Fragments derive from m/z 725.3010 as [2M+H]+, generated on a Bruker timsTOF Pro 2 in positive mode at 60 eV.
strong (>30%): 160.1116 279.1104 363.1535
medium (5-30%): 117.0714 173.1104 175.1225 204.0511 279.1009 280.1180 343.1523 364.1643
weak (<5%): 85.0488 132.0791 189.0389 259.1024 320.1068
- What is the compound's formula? C17H17F3N6
- Fragment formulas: 204.0511 C6H5F3N5+, 175.1225 C11H15N2+, 160.1116 C11H14N+, 132.0791 C9H10N+, 117.0714 C9H9+
- Calculate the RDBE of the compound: 11
- Output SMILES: N(c1cc(C(F)(F)F)nc2ncnn12)C1CCN(C)C1c1ccccc1
